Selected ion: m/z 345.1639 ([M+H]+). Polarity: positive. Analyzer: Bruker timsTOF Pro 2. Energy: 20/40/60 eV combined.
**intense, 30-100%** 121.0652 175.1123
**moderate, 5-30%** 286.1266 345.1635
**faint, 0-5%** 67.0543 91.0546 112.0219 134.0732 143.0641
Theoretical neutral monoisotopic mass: 344.1558. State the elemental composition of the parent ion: C19H25N2O2S+. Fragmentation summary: 175.1123 C12H15O+; 121.0652 C8H9O+; 91.0546 C7H7+. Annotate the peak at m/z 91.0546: C7H7+. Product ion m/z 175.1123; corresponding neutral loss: C7H10N2OS. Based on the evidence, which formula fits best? C19H24N2O2S. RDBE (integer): 9. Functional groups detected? amide, methoxy, benzene ring, thiazole. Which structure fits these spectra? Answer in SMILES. C(=O)(N(C)Cc1csc(C)n1)C1(c2ccc(OC)cc2)CCCC1. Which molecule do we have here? 1-(4-methoxyphenyl)-N-methyl-N-[(2-methyl-1,3-thiazol-4-yl)methyl]cyclopentane-1-carboxamide.
